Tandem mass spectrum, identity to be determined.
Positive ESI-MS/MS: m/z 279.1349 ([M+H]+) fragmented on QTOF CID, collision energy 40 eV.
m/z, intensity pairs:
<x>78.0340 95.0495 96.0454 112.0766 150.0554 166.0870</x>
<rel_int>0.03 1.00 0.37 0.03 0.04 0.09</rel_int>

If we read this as [M+H]+, the neutral should be 279.1349 - 1.0073 = 278.1276 Da.
Q: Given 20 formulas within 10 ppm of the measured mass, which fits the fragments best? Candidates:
C14H18N2O4 +3.5 ppm, 100%
C12H15FN6O -5.4 ppm, 100%
C8H19N6O3P +7.2 ppm, 97%
Equal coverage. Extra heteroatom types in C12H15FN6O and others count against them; C14H18N2O4 stands (+3.5 ppm, RDBE 7).
What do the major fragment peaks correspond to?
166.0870 C9H12NO2+, loss of C5H7NO2
150.0554 C8H8NO2+, loss of C6H11NO2
112.0766 C6H10NO+, loss of C8H9NO3
96.0454 C5H6NO+, loss of C9H13NO3
95.0495 C6H7O+, loss of C8H12N2O3
Solution: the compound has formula C14H18N2O4 and SMILES O=C(CCn1ccccc1=O)NC1CCCC1C(=O)O.
Remember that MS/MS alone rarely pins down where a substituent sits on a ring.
